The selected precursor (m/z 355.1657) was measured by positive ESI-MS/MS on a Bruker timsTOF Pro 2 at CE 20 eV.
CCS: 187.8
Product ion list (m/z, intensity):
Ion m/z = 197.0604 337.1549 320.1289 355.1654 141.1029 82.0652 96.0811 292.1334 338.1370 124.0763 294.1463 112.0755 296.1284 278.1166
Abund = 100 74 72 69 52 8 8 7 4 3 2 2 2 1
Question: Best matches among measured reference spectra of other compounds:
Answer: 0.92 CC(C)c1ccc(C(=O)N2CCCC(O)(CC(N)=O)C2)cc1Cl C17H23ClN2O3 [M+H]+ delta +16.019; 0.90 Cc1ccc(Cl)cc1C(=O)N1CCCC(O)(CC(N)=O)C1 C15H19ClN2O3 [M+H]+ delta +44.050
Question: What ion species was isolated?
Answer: [M+H]+
Question: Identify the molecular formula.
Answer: C20H22N2O4
Question: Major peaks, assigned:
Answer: 338.1370 C20H20NO4+, 337.1549 C20H21N2O3+, 320.1289 C20H18NO3+, 292.1334 C19H18NO2+, 197.0604 C13H9O2+, 141.1029 C7H13N2O+, 96.0811 C6H10N+, 82.0652 C5H8N+
Question: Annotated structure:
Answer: NC(=O)CC1(O)CCCN(C(=O)c2cccc(Oc3ccccc3)c2)C1
Question: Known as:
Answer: 2-[3-hydroxy-1-(3-phenoxybenzoyl)piperidin-3-yl]acetamide
